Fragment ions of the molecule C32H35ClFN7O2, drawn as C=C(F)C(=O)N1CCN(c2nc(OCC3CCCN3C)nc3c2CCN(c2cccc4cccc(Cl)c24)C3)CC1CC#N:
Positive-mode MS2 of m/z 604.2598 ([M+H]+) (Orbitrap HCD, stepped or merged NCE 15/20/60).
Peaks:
Peak m/z | Abund
70.0649 | 8
98.0962 | 100
